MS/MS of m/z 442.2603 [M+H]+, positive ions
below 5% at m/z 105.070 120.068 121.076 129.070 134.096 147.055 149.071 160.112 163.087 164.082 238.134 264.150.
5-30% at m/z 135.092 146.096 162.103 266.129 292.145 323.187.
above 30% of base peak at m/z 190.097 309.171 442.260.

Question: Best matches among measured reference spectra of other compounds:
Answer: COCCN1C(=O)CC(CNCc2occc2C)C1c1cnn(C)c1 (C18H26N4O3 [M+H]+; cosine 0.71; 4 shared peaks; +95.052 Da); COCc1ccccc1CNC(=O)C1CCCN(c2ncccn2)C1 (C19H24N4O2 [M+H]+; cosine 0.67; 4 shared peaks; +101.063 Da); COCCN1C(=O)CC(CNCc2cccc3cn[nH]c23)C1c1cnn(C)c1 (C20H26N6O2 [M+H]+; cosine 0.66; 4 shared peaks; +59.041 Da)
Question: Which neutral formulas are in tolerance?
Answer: C27H31N5O (+0.4 ppm), C19H32F5N5O (+0.7 ppm), C16H36FN7O4S (-0.7 ppm), C19H35N7O3S (+1.8 ppm), C24H37F2NO2S (+3.9 ppm); 35 CHNOPSFCl formulas within 5 ppm
Question: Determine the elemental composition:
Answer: C27H31N5O
Question: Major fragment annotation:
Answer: 309.171 C18H21N4O+, 292.145 C18H18N3O+, 190.097 C10H12N3O+, 162.103 C9H12N3+, 146.096 C10H12N+
Question: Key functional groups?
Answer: amide; secondary amine; tertiary amine; benzene ring; pyridine; piperazine
Question: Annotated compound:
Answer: 2-(3-PHENYLPIPERAZIN-1-YL)-N-[2-(1,2,3,4-TETRAHYDROISOQUINOLIN-2-YL)ETHYL]PYRIDINE-4-CARBOXAMIDE
Question: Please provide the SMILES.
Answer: O=C(NCCN1CCc2ccccc2C1)c1ccnc(N2CCNC(c3ccccc3)C2)c1
Question: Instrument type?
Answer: Orbitrap ID-X
Question: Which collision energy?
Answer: NCE 20/45/60 merged
